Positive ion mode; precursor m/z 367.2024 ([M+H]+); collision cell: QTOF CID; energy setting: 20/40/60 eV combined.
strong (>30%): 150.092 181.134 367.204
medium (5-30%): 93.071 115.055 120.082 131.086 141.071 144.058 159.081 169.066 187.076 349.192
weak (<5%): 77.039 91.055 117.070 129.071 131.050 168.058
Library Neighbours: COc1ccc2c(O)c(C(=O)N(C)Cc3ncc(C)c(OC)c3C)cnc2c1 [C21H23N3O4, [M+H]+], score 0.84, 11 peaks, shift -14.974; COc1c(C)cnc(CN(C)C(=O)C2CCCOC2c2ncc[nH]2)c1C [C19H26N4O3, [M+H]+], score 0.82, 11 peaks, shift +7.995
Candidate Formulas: C22H26N2O3 (+2.1 ppm), C20H28F2N2S (+2.7 ppm), C18H22N8O (+9.5 ppm); 52 CHNOPSFCl formulas within 10 ppm
Formula: C22H26N2O3
Rdbe: 11
Smiles: c1ccc2c(c1)C1(CCO2)CC1C(=O)N(C)Cc1ncc(C)c(OC)c1C
